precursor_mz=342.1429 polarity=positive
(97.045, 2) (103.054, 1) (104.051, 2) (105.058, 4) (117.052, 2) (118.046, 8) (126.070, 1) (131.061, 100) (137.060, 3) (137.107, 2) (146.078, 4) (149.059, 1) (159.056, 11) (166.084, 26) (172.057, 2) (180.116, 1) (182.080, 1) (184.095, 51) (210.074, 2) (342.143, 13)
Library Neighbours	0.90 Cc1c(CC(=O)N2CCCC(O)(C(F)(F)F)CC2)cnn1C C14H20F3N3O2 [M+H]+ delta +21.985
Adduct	[M+H]+
Formula	C16H18F3N3O2
Precursor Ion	C16H19F3N3O2+
Smiles	O=C(Cc1ccc2[nH]ncc2c1)N1CCC(CO)(C(F)(F)F)CC1
Instrument	Bruker timsTOF Pro 2
Collision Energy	40 eV
Ccs	187.5
